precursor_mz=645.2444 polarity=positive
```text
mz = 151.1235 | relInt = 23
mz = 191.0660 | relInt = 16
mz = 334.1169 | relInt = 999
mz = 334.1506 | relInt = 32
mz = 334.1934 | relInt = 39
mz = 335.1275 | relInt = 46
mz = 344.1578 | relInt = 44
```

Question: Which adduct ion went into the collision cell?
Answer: [2M+Na]+
Question: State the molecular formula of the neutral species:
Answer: C17H17N3O3
Question: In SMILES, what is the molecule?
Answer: CNC(=O)C1CN(C(=O)c2cccc(C)n2)c2ccccc2O1
Question: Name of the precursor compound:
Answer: N-methyl-4-(6-methylpyridine-2-carbonyl)-3,4-dihydro-2H-1,4-benzoxazine-2-carboxamide
Question: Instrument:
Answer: Bruker timsTOF Pro 2
Question: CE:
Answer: 60 eV
Question: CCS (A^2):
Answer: 242.8
